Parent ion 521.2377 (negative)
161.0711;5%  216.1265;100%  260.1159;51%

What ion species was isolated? [2M-H]-
Best-fit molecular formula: C12H15N5O2
Any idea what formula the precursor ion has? C24H29N10O4-
Which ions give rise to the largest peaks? 260.1159 C12H14N5O2-, 216.1265 C11H14N5-
In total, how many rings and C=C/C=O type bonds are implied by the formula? 8
Can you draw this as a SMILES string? C1CCC(C(=O)O)CN1c1ccc2nc(C)nn2n1
Instrument: Bruker timsTOF Pro 2
Which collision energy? 40 eV
CCS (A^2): 225.0
